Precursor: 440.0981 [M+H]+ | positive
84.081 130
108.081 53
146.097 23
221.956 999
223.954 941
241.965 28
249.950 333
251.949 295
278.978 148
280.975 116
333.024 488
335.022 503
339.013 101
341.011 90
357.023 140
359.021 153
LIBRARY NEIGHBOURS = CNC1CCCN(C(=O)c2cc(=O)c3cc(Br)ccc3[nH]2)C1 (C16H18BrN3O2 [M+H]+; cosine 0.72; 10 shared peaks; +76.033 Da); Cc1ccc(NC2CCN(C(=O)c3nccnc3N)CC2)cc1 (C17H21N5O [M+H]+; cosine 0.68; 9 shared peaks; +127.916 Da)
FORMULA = C22H22BrN3O2
FRAGMENTS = 333.024 C15H14BrN2O2+; 278.978 C11H8BrN2O2+; 249.950 C10H5BrNO2+; 221.956 C9H5BrNO+; 84.081 C5H10N+
DIAGNOSTIC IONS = 84.081 = tetrahydropyridinium (piperidine type)
SMILES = Cc1cccc(NC2CCN(C(=O)c3cc(=O)c4cc(Br)ccc4[nH]3)CC2)c1
INSTRUMENT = Bruker timsTOF Pro 2
COLLISION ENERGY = 40 eV
CCS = 195.4
